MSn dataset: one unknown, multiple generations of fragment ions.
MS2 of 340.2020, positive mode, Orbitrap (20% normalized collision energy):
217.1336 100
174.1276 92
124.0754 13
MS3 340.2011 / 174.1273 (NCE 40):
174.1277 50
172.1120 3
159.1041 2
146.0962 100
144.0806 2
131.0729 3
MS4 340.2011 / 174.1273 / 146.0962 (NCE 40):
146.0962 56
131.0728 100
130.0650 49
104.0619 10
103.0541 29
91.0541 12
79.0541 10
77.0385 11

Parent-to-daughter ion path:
C20H26N3O2+, minus C8H10N2O2 gives C12H16N+, minus C2H4 gives C10H12N+
ADDUCT	[M+H]+
FORMULA	C20H25N3O2
SMILES	C(CNC(=O)Nc1ccccc1OC)c1ccc2c(c1)CCCN2C
